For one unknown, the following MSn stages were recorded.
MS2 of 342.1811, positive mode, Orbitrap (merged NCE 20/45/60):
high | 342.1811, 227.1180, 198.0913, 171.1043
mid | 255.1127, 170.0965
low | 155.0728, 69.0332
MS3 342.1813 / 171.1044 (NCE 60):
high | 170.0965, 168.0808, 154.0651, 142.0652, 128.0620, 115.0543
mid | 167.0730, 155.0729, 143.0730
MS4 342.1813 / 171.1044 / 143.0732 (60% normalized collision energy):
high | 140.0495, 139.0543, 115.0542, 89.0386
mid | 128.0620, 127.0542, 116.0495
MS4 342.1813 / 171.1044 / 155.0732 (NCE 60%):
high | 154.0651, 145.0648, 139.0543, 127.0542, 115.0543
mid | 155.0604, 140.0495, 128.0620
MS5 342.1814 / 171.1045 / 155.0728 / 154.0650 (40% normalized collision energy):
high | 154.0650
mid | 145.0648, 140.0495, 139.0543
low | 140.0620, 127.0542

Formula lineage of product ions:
C19H24N3O3+, minus C7H11N2O3 gives C12H13N+, minus C2H4 gives C10H9N+
C19H24N3O3+, minus C7H11N2O3 gives C12H13N+, minus CH4 gives C11H9N+, minus H gives C11H8N+
{"adduct": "[M+H]+", "formula": "C19H23N3O3", "smiles": "c12ccccc1nc(CC)c(C)c2C(=O)NCC(=O)N1CCOCC1"}
